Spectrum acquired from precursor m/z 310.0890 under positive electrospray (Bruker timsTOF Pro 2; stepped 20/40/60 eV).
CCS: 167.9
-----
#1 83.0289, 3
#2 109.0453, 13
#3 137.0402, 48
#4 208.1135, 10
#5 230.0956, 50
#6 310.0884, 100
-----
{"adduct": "[M+Na]+", "neutral_mass": "287.0991", "candidate_formulas": "C13H18FNO3S (+2.2 ppm), C10H23Cl2N3S (+2.8 ppm), C8H14ClN9O (-4.2 ppm), C9H18FNO8 (-6.5 ppm); 28 CHNOPSFCl formulas within 10 ppm", "formula": "C13H18FNO3S", "fragments": "230.0956 C12H14FNNaO+, 208.1135 C12H15FNO+, 137.0402 C8H6FO+, 109.0453 C7H6F+", "smiles": "CC(C)(CNC(=O)c1ccc(C)cc1F)S(C)(=O)=O"}
